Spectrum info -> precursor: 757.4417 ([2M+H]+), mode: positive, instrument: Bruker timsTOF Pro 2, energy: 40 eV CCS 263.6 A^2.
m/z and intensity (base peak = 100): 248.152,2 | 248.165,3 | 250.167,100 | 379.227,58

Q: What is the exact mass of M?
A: 378.2168
Q: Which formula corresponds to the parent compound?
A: C21H26N6O
Q: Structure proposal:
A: CNC(=O)c1nc(C)c(C)c(N2CCC(NCc3cccc4cc[nH]c34)C2)n1
